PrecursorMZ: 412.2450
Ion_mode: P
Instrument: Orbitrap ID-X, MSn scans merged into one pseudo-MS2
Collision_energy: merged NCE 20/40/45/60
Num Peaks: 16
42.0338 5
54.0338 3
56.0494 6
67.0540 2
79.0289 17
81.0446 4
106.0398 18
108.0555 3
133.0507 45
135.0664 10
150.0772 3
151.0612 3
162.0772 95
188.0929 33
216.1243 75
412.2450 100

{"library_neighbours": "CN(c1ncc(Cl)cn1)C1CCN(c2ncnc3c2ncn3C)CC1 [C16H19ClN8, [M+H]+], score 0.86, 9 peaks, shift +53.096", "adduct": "[M+H]+", "neutral_mass": "411.2383", "candidate_formulas": "C13H30F5N7O2 (-1.0 ppm), C21H29N7O2 (-1.3 ppm), C22H38NO2PS (+4.0 ppm), C14H34N7O5P (+4.4 ppm), C19H28F3N7 (+4.6 ppm); 31 CHNOPSFCl formulas within 5 ppm", "formula": "C21H29N7O2", "fragments": "216.1243 C11H14N5+, 188.0929 C9H10N5+, 162.0772 C7H8N5+, 133.0507 C6H5N4+, 79.0289 C4H3N2+", "groups": "amide, tertiary amine, piperidine, piperazine, imidazole, pyrimidine, alkyne", "smiles": "CC(=O)N1CCN(CC#CCOC2CCN(c3ncnc4c3ncn4C)CC2)CC1", "name": "1-[4-(4-{[1-(9-methyl-9H-purin-6-yl)piperidin-4-yl]oxy}but-2-yn-1-yl)piperazin-1-yl]ethan-1-one"}
